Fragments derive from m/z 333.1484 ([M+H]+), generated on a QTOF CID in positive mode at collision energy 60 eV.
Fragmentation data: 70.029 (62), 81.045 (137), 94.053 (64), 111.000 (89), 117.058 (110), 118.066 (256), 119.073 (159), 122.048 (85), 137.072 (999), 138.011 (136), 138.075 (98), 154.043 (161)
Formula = C17H21ClN4O
Smiles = N1(C(=O)c2cc(CC)nn2C)CCN(c2ccccc2Cl)CC1
Name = 1-(2-chlorophenyl)-4-(3-ethyl-1-methyl-1H-pyrazole-5-carbonyl)piperazine
